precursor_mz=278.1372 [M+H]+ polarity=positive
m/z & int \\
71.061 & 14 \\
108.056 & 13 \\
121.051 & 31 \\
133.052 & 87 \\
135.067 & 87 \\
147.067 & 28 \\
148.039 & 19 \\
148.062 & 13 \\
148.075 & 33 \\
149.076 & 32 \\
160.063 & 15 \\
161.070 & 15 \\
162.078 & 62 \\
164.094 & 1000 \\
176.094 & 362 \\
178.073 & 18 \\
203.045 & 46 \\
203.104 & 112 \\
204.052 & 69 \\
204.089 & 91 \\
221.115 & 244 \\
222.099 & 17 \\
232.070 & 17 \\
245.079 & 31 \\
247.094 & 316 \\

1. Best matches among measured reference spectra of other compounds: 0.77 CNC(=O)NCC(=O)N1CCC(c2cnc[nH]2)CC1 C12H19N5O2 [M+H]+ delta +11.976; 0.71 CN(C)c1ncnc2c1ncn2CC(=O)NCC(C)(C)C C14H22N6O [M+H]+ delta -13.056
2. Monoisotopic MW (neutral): 277.1287
3. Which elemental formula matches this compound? C11H15N7O2
4. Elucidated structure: CNC(=O)NC(=O)Cn1cnc2c(N(C)C)ncnc21
5. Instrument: Bruker timsTOF Pro 2
6. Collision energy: 40 eV
